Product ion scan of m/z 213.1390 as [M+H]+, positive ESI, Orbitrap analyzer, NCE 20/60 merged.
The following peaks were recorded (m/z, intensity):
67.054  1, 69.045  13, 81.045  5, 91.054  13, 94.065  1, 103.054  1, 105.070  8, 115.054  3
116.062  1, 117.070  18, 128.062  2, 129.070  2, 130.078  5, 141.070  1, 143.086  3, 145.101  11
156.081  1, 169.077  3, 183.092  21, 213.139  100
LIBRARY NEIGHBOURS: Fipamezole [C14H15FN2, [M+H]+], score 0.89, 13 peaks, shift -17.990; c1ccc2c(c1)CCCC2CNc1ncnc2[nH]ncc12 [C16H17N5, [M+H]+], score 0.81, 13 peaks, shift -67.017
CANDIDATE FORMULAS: C14H16N2 (+1.8 ppm), C11H17FN2O (-3.6 ppm)
FORMULA: C14H16N2
FRAGMENTS: 183.092 C12H11N2+, 117.070 C9H9+, 69.045 C3H5N2+
CLASS: Indanes
SMILES: CCC1(c2cnc[nH]2)Cc2ccccc2C1
NAME: Atipamezole
